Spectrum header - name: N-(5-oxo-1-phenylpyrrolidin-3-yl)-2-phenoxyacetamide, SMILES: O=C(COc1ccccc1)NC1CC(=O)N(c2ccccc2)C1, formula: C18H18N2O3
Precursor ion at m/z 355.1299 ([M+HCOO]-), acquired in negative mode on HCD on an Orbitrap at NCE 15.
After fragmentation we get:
peak_mz: 309.123,150.055,44.998
rel_int: 999,506,260
label: C18H17N2O3-,-,-
